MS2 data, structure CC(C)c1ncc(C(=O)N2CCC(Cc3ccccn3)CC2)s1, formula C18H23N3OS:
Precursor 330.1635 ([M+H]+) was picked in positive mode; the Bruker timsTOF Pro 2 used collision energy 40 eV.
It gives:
pic 83.9911 / 11 "C3H2NS+"
pic 126.0378 / 100 "C6H8NS+"
pic 154.0326 / 78 "C7H8NOS+"
pic 160.1125 / 5 "C11H14N+"
pic 203.1184 / 4 "C12H15N2O+"
Collision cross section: 181.3
